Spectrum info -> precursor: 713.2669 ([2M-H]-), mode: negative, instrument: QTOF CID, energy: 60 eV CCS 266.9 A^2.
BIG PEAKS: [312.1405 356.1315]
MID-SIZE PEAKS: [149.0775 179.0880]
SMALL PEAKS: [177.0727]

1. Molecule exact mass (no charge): 357.1376
2. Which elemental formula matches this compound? C20H20FNO4
3. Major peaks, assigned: 312.1405 C19H19FNO2-; 179.0880 C11H12FO-; 149.0775 C10H10F-
4. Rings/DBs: 11
5. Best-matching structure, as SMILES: O=C(O)c1ccc(C(=O)NCC2(c3ccc(F)cc3)CCOCC2)cc1
